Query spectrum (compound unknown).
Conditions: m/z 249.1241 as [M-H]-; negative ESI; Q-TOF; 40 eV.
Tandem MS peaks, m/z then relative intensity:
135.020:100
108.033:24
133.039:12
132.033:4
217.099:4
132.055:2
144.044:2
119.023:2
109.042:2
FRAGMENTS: 217.099 C12H13N2O2-; 135.020 C6H3N2O2-; 133.039 C7H5N2O-; 132.033 C7H4N2O-; 108.033 C5H4N2O-
FORMULA: C13H18N2O3
RDBE: 6
SMILES: COc1ccncc1NC(=O)CCC1CCOC1
